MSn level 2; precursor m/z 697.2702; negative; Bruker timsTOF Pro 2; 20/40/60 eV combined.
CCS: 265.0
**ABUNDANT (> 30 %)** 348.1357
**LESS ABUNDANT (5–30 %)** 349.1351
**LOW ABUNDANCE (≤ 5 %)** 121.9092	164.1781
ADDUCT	[2M-H]-
FORMULA	C18H18F3N3O
